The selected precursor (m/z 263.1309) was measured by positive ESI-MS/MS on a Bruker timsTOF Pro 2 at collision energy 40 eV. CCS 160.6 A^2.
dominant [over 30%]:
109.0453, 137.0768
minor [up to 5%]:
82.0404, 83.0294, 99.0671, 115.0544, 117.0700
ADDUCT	[M+H]+
NEUTRAL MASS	262.1230
FORMULA	C13H15FN4O
SMILES	CC(C)(C(=O)NCc1nnc[nH]1)c1ccccc1F
